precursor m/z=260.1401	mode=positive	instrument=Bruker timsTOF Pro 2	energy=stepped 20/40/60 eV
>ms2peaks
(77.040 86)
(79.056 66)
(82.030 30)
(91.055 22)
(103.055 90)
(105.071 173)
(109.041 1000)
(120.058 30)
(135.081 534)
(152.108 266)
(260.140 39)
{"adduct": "[M+H]+", "formula": "C14H17N3O2", "smiles": "n1cc(C(=O)NCCc2ccccc2OC)c(C)[nH]1"}
